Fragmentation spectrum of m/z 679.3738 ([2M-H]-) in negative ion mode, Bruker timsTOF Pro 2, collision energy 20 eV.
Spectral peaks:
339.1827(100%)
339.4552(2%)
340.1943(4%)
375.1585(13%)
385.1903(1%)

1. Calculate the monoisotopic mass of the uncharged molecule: 340.1899
2. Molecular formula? C19H24N4O2
3. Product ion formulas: 339.1827 C19H23N4O2-
